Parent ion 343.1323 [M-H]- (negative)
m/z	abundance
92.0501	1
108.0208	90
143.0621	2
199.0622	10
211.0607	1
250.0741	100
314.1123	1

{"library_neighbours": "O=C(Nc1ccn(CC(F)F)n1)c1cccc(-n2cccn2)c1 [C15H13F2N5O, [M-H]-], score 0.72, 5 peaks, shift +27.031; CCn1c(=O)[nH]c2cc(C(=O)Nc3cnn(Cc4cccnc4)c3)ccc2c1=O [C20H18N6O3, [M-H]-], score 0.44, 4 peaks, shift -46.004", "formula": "C19H16N6O", "fragments": "250.0741 C13H8N5O-, 199.0622 C10H7N4O-, 108.0208 C4H2N3O-", "groups": "amide; benzene ring; pyridine; pyrazole", "smiles": "c1cc(C(=O)Nc2ccn(Cc3ccncc3)n2)cc(-n2cccn2)c1", "instrument": "Bruker timsTOF Pro 2", "collision_energy": "40 eV", "ccs": "193.6"}
